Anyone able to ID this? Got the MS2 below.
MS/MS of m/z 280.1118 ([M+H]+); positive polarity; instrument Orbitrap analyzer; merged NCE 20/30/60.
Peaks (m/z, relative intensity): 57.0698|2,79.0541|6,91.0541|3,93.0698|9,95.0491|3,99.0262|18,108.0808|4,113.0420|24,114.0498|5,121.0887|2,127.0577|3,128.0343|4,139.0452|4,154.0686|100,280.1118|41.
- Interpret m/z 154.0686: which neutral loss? C5H6N2O2
- Which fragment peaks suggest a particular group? 57.0698 = butyl cation
- Based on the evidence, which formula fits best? C13H17N3O2S
- IHD? 7
- What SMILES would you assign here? Cc1ocnc1C(=O)NCc1nc(C(C)(C)C)cs1
